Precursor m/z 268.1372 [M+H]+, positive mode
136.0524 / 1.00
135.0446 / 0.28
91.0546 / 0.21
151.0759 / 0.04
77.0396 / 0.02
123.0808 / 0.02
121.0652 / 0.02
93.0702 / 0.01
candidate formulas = C7H21N7S2 (-0.2 ppm), C14H21NO2S (+2.3 ppm), C9H16F3N5O (-2.9 ppm), C11H20ClF2N3 (-5.5 ppm), C10H21NO7 (-7.0 ppm); 10 CHNOPSFCl formulas within 10 ppm
formula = C14H21NO2S
smiles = COc1cccc(CNC2CCSCC2)c1OC
instrument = Bruker timsTOF Pro 2
collision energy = 40 eV
ccs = 163.6
